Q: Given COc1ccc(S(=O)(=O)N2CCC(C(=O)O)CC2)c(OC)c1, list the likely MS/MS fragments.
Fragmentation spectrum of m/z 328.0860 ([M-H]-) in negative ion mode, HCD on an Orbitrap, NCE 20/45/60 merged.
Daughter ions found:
| m/z | rel. int. |
|---|---|
| 328.0859 | 100 |
| 284.0959 | 29 |
| 216.0332 | 10 |
| 201.0224 | 14 |
| 138.0320 | 10 |
| 121.0295 | 9 |
| 64.9700 | 16 |
| 63.9622 | 16 |
